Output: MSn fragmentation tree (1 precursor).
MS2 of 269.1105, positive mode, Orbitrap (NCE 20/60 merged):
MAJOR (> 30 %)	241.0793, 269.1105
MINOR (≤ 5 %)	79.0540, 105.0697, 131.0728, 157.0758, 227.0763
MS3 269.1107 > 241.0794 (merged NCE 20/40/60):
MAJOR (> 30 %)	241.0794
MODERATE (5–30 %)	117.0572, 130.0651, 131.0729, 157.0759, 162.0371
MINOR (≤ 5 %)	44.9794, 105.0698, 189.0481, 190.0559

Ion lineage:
C16H17N2S+ -(C2H4)-> C14H13N2S+
Question: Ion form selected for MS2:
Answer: [M+H]+
Question: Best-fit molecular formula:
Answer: C16H16N2S
Question: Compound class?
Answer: Imidazoles
Question: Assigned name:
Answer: Pifithrin-Beta
Question: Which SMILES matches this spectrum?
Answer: Cc1ccc(-c2cn3c4c(sc3n2)CCCC4)cc1
